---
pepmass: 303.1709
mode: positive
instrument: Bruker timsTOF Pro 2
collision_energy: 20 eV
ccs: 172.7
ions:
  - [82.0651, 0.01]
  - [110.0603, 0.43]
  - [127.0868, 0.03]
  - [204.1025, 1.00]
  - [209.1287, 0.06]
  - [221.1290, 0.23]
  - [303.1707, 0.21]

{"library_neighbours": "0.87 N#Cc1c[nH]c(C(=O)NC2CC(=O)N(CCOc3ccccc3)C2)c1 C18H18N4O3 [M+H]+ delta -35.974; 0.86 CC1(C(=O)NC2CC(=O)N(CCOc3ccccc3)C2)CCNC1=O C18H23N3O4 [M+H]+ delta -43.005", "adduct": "[M+H]+", "neutral_mass": "302.1630", "formula": "C17H22N2O3", "precursor_ion": "C17H23N2O3+", "fragments": "221.1290 C12H17N2O2+; 209.1287 C11H17N2O2+; 204.1025 C12H14NO2+; 110.0603 C6H8NO+", "smiles": "O=C(NC1CC(=O)N(CCOc2ccccc2)C1)C1CCC1"}
